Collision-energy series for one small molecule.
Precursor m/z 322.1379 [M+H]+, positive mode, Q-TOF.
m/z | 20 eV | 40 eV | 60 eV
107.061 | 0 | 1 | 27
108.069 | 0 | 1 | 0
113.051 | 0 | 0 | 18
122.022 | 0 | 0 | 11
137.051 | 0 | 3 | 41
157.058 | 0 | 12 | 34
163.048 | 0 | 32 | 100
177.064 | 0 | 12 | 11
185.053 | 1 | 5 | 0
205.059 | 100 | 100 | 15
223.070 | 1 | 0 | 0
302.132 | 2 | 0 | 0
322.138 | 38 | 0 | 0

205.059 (C8H8F3N2O+) is most intense at low collision energy but is overtaken by 163.048 (C6H6F3N2+) at high collision energy.
FORMULA	C13H18F3N3O3
NAME	2-[4,4,4-trifluoro-3-(1-methyl-1H-imidazol-2-yl)butanamido]pentanoic acid
SMILES	CCCC(NC(=O)CC(c1nccn1C)C(F)(F)F)C(=O)O
